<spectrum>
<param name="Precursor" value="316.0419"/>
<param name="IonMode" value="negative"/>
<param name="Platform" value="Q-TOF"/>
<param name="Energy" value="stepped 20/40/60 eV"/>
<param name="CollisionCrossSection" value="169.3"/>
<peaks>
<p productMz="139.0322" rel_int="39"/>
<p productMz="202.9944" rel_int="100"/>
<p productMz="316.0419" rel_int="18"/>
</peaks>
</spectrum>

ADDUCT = [M-H]-
FORMULA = C13H16ClNO4S
FRAGMENTS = 202.9944 C8H8ClO2S-, 139.0322 C8H8Cl-
SMILES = O=S(=O)(c1cc(C)c(Cl)cc1C)N1CCCC1C(=O)O
